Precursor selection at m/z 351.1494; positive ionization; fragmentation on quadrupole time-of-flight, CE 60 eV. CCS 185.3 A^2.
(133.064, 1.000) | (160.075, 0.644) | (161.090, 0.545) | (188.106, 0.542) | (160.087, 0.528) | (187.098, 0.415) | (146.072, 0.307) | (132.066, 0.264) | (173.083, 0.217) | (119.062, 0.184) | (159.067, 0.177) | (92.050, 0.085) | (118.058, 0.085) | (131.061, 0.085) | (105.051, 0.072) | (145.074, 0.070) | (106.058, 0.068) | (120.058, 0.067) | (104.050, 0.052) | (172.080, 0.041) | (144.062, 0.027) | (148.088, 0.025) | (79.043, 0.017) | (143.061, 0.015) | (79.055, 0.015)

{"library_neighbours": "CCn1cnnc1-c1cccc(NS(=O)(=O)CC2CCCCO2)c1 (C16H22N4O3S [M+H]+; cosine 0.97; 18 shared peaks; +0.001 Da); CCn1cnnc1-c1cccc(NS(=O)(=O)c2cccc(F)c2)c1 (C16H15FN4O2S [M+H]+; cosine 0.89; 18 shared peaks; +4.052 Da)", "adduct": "[M+H-H2O]+", "candidate_formulas": "C24H20N2O2 (+0.6 ppm), C11H24F4N4O3S (+5.9 ppm), C15H27F2N2O2PS (+7.6 ppm); 80 CHNOPSFCl formulas within 10 ppm", "formula": "C24H20N2O2", "smiles": "NC(=O)C1Cc2ccccc2CN1C(=O)c1ccc2c(c1)Cc1ccccc1-2", "name": "(3S)-2-(9H-fluorene-2-carbonyl)-1,2,3,4-tetrahydroisoquinoline-3-carboxamide"}
